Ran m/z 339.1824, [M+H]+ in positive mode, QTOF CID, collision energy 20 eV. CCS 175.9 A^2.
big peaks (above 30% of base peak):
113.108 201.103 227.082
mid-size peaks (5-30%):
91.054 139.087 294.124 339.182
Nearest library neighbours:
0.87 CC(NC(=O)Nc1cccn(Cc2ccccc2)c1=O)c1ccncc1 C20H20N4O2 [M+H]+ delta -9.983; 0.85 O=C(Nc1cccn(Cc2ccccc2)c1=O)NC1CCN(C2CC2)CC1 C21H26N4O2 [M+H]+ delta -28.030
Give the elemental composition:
C19H22N4O2
Top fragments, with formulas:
294.124 C17H16N3O2+, 227.082 C13H11N2O2+, 201.103 C12H13N2O+, 139.087 C7H11N2O+, 113.108 C6H13N2+, 91.054 C7H7+
Deduced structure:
CN(C)CC#CCNC(=O)Nc1cccn(Cc2ccccc2)c1=O
